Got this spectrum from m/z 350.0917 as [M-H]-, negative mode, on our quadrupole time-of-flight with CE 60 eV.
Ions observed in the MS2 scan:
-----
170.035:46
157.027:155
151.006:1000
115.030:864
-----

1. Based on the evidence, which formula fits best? C16H18ClN3O4
2. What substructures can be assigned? carboxylic acid; amide; pyridine; pyrazole; aryl chloride
3. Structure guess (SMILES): O=C(O)CCN(CC1CCCO1)C(=O)c1cnn2cccc(Cl)c12
